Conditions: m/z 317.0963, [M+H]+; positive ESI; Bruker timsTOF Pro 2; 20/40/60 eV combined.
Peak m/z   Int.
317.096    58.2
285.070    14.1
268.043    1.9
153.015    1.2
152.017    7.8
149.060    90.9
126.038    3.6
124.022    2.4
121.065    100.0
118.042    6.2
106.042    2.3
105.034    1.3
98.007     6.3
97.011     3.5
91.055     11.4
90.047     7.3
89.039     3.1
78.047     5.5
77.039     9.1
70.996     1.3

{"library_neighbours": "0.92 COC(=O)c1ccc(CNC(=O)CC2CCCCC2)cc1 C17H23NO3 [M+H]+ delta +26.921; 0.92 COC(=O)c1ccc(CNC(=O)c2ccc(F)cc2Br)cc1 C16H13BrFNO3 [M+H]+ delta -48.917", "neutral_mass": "316.0882", "candidate_formulas": "C11H19F3N2OS2 (-0.2 ppm), C16H16N2O3S (+2.7 ppm), C12H22ClFO4S (-6.7 ppm), C9H19ClFN4O3P (+7.2 ppm); 64 CHNOPSFCl formulas within 10 ppm", "formula": "C16H16N2O3S", "fragments": "285.070 C15H13N2O2S+; 152.017 C7H6NOS+; 149.060 C9H9O2+; 121.065 C8H9O+; 98.007 C4H4NS+; 91.055 C7H7+; 90.047 C7H6+; 77.039 C6H5+", "groups": "ester; amide; methoxy; benzene ring; thiazole", "smiles": "COC(=O)c1ccc(CNC(=O)c2scnc2C2CC2)cc1"}
